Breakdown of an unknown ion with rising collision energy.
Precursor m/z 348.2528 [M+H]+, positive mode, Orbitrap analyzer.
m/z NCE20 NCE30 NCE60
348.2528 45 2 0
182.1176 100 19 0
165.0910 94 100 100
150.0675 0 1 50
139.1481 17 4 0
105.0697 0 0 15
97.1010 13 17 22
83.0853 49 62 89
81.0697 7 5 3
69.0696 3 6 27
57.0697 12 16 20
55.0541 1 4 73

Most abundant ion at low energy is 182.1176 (C10H16NO2+); at high energy it is 165.0910 (C10H13O2+).
Q: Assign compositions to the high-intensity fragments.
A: 182.1176 C10H16NO2+, 165.0910 C10H13O2+, 150.0675 C9H10O2+, 139.1481 C10H19+, 105.0697 C8H9+, 97.1010 C7H13+, 83.0853 C6H11+, 69.0696 C5H9+
Q: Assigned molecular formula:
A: C21H33NO3
Q: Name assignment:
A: 4-butyl-N-[2-(3,4-dimethoxyphenyl)ethyl]cyclohexanecarboxamide
Q: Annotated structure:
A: CCCCC1CCC(C(=O)NCCc2ccc(OC)c(OC)c2)CC1
